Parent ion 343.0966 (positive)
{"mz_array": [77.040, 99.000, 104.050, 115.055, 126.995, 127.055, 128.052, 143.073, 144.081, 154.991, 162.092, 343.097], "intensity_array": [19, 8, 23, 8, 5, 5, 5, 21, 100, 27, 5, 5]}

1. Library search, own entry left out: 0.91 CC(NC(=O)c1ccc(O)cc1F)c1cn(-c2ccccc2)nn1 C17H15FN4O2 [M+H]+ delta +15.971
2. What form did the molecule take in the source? [M+H]+
3. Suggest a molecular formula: C17H15ClN4O2
4. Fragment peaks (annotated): 154.991 C7H4ClO2+, 126.995 C6H4ClO+, 99.000 C5H4Cl+, 77.040 C6H5+
5. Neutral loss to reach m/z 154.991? C10H12N4
6. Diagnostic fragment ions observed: 77.040 = phenyl
7. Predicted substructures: amide; phenol; benzene ring; aryl chloride
8. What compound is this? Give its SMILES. CC(NC(=O)c1ccc(O)c(Cl)c1)c1cn(-c2ccccc2)nn1
9. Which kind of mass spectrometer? Bruker timsTOF Pro 2
10. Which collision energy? 20/40/60 eV combined
11. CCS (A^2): 184.7
